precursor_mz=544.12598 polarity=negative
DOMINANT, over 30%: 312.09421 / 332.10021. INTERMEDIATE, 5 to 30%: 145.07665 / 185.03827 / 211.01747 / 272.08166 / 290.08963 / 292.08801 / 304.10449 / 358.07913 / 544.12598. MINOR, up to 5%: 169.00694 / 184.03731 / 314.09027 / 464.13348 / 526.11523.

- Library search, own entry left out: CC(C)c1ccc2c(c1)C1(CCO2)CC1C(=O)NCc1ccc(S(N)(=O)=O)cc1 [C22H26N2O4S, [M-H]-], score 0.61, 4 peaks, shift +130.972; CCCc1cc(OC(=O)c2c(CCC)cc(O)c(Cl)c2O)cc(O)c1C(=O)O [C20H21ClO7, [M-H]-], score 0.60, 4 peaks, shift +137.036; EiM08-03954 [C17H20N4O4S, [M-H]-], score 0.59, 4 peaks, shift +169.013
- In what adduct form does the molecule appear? [M-H]-
- Neutral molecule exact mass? 545.1345
- Formulas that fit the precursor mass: C26H23F4N5S2 (+0.3 ppm), C25H22F3N5O4S (-2.2 ppm), C32H29Cl2NOS (-2.6 ppm), C28H24N3O7P (-3.5 ppm), C18H23N7O13 (-3.9 ppm); 293 CHNOPSFCl formulas within 5 ppm
- What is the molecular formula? C25H22F3N5O4S
- Molecular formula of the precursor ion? C25H21F3N5O4S-
- Assigned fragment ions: 526.11523 C25H19F3N5O3S-, 464.13348 C24H17F3N5O2-, 211.01747 C8H7N2O3S-
- Determine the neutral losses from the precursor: H2O (water) to 526.11523
- What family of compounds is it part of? Organoheterocyclic compounds > Pyridines and derivatives > Pyrazolylpyridines
- Best-matching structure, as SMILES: C(=O)(NCc1ccc(S(C)(=O)=O)cn1)c1cc(-c2ccnn2C)c(C)n(-c2cccc(C(F)(F)F)c2)c1=O
- Instrument: Orbitrap ID-X
- CE: NCE 45
